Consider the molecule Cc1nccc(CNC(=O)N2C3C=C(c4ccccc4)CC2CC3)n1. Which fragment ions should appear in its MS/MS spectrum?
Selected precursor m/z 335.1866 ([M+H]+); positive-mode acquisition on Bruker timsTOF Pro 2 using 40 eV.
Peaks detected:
strong (>30%): 91.055 122.072 150.067
medium (5-30%): 95.062 107.061 141.071 169.102
weak (<5%): 129.071 154.078 186.129
